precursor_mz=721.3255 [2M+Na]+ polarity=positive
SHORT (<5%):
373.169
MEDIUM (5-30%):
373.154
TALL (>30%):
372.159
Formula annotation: C15H23N7OS
Annotate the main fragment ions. 372.159 C15H23N7NaOS+
MS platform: Bruker timsTOF Pro 2
Collision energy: 20 eV
Collision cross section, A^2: 258.8
